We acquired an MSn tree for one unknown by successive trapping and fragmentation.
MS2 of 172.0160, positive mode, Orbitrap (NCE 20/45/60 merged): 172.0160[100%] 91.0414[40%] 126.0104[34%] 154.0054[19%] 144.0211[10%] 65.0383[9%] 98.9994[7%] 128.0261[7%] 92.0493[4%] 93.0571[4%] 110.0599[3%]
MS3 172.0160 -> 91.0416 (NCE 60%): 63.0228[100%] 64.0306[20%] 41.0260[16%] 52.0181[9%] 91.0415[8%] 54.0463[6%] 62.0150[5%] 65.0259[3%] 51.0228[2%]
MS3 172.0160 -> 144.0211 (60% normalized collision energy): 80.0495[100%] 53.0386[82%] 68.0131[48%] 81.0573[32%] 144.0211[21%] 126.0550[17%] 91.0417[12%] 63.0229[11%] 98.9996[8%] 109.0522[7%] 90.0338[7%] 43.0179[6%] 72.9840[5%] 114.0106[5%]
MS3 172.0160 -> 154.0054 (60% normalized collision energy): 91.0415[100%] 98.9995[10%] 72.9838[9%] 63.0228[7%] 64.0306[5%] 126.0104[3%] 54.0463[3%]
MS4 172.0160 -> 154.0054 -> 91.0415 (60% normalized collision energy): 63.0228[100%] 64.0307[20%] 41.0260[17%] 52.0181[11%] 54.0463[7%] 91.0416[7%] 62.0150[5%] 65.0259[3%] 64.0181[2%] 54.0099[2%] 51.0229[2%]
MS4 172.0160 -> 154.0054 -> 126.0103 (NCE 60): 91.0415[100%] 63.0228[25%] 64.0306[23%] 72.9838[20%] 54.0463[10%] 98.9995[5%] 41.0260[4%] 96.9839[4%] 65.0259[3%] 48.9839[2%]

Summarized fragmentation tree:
C7H7ClNO2+ -(CH2ClO2)-> C6H5N+
C7H7ClNO2+ -(CO)-> C6H7ClNO+
C7H7ClNO2+ -(H2O)-> C7H5ClNO+ -(CClO)-> C6H5N+
C7H7ClNO2+ -(H2O)-> C7H5ClNO+ -(CO)-> C6H5ClN+
Ion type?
[M+H]+
Formula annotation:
C7H6ClNO2
Translate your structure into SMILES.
Cc1c(Cl)cncc1C(=O)O
What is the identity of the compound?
5-Chloro-4-methylnicotinic acid
